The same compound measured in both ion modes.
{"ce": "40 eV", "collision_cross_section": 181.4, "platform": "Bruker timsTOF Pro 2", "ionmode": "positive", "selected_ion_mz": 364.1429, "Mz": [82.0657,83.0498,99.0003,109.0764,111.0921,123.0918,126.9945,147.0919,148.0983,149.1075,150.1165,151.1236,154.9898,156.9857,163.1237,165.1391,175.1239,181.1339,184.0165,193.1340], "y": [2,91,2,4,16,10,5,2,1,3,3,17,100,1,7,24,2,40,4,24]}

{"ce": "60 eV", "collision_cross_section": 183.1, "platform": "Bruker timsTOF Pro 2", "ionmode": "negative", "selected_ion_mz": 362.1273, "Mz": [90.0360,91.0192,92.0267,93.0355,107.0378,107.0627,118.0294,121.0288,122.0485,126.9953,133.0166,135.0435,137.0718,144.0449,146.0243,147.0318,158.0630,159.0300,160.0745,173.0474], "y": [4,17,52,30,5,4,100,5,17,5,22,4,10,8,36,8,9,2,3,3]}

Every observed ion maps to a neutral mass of 363.1356 from 364.1429 as [M+H]+, 363.1346 from 362.1273 as [M-H]-.
MolecularFormula:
C18H22ClN3O3
Q: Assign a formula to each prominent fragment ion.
from the [M-H]- precursor, 146.0243 C8H4NO2-; 137.0718 C7H9N2O-; 118.0294 C7H4NO-; 93.0355 C6H5O-; 91.0192 C6H3O-
Any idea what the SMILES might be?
Cc1nn(C)c(C)c1C1OCCC1CNC(=O)c1cc(O)ccc1Cl
